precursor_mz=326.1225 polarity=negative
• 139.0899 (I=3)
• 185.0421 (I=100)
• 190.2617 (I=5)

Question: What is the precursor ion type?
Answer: [M-H]-
Question: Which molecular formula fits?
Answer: C19H21NO2S
Question: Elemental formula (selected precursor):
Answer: C19H20NO2S-
Question: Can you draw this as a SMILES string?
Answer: C=CCC(CO)CNC(=O)c1cc2c(s1)-c1ccccc1CC2
Question: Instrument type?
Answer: Bruker timsTOF Pro 2
Question: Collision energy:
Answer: 40 eV
Question: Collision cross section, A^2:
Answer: 195.4
